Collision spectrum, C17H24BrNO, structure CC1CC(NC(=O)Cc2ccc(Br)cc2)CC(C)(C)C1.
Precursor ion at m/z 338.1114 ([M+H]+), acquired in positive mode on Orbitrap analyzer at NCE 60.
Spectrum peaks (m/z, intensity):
41.0386	3	C3H5+
55.0542	9	C4H7+
57.0698	7	C4H9+
69.0697	55	C5H9+
83.0854	12	C6H11+
168.9649	100	C7H6Br+
213.9864	13	C8H9BrNO+
